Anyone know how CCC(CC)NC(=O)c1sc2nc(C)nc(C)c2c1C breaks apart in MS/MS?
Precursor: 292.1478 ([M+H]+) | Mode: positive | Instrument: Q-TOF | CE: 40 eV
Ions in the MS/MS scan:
m/z,Intensität (%),Zuordnung
94.995,5,
136.022,9,
138.038,10,
177.049,100,C9H9N2S+
179.064,89,C9H11N2S+
205.044,50,C10H9N2OS+
222.070,100,C10H12N3OS+
292.149,18,C15H22N3OS+
Collision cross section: 174.3
